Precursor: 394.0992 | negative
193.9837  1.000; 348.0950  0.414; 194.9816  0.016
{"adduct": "[M+HCOO]-", "candidate_formulas": "C17H20ClN3OS (-1.6 ppm), C10H25ClN3O4PS (+5.2 ppm), C22H17ClFN (-6.8 ppm); 83 CHNOPSFCl formulas within 10 ppm", "formula": "C17H20ClN3OS", "rdbe": "9", "smiles": "CC1(N)CCC(NC(=O)c2cc(-c3ccc(Cl)cc3)ns2)CC1", "name": "N-(4-amino-4-methylcyclohexyl)-3-(4-chlorophenyl)-1,2-thiazole-5-carboxamide", "instrument": "Bruker timsTOF Pro 2", "collision_energy": "stepped 20/40 eV", "ccs": "195.5"}
